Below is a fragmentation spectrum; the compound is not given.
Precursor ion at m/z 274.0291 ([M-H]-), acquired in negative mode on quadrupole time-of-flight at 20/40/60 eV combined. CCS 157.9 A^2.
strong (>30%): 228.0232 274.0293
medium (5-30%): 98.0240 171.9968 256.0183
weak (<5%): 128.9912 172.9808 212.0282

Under [M-H]-, neutral M equals 274.0291 + 1.0073 = 275.0364 Da.
Elemental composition C11H11ClFNO4 (+1.1 ppm, RDBE 6), picked from 41 formulas within 10 ppm.
Fragments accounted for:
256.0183 C11H8ClFNO3-, loss of water (H2O)
228.0232 C10H8ClFNO2-, loss of formic acid (or H2O + CO) (CH2O2)
212.0282 C10H8ClFNO-, loss of CH2O3
171.9968 C7H4ClFNO-, loss of C4H6O3
128.9912 C6H3ClF-, loss of C5H7NO4
98.0240 C4H4NO2-, loss of C7H6ClFO2
Give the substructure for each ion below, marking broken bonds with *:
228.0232 *C(C)(O)CNC(=O)c1ccc(F)c(Cl)c1
212.0282 *C(*)(C)CNC(=O)c1ccc(F)c(Cl)c1
171.9968 *NC(=O)c1ccc(F)c(Cl)c1
128.9912 *c1ccc(F)c(Cl)c1
Assigned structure CC(O)(CNC(=O)c1ccc(F)c(Cl)c1)C(=O)O; molecular formula C11H11ClFNO4.
